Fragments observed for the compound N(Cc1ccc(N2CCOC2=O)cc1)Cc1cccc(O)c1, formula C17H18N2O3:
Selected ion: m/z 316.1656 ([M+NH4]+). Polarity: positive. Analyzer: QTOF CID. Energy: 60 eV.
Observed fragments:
# Product m/z  Abund
131.061  999
132.068  367
116.038  152
104.050  113
90.034  96
146.084  34
77.039  28
92.050  24
CCS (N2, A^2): 174.9
